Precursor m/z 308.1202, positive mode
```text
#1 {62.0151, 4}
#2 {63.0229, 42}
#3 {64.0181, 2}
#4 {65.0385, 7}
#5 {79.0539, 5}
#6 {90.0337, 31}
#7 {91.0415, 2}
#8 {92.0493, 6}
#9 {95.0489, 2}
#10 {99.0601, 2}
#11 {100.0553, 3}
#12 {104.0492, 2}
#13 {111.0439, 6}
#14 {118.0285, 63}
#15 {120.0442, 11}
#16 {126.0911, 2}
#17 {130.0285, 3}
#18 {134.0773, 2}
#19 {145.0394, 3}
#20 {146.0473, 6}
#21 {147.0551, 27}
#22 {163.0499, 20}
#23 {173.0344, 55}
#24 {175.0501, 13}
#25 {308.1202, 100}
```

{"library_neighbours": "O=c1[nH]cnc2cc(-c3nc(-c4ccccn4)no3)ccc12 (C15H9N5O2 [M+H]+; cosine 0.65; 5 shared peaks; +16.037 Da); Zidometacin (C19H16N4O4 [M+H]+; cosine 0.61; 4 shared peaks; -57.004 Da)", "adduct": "[M+H]+", "neutral_mass": "307.1132", "candidate_formulas": "C15H15F2N3O2 (-1.0 ppm), C11H22N3O3PS (+3.2 ppm), C10H15F6N3O (+3.2 ppm); 22 CHNOPSFCl formulas within 5 ppm", "formula": "C15H15F2N3O2", "rdbe": "9", "groups": "amide, benzene ring, piperidine, pyrimidine", "smiles": "O=C(c1ccc2c(=O)[nH]cnc2c1)N1CCC(C(F)F)CC1", "instrument": "Orbitrap ID-X, MSn scans merged into one pseudo-MS2", "collision_energy": "merged NCE 20/40/60"}
